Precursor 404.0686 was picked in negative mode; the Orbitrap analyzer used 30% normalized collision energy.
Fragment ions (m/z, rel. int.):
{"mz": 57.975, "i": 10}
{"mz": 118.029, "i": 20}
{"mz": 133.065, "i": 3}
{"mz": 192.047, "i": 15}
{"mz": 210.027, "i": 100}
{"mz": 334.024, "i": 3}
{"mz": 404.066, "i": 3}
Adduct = [M-H]-
Neutral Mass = 405.0759
Candidate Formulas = C19H14F3N3O2S (0.0 ppm), C10H21Cl2N7O4S (+1.5 ppm), C14H12FN9O3S (-2.2 ppm), C10H15ClF3N7O5 (-4.1 ppm); 103 CHNOPSFCl formulas within 5 ppm
Formula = C19H14F3N3O2S
Smiles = CC1(C)C(=O)N(c2ccc(C#N)c(C(F)(F)F)c2)C(=S)N1c1ccc(O)cc1
